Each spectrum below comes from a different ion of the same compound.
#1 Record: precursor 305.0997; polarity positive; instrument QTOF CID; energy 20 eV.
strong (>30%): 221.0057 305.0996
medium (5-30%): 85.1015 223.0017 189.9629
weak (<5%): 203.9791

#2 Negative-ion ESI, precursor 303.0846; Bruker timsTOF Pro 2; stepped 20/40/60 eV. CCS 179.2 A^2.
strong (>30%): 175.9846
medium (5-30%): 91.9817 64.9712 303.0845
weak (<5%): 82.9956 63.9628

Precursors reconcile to 304.0924 from 305.0997 as [M+H]+; 304.0919 from 303.0846 as [M-H]-.
1. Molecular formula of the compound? C12H20N2O3S2
2. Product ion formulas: from the [M-H]- precursor, 175.9846 C5H6NO2S2-; 91.9817 CH2NO2S-; 64.9712 HO2S-
3. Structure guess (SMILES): CNS(=O)(=O)c1csc(C(=O)NC(C)C(C)(C)C)c1
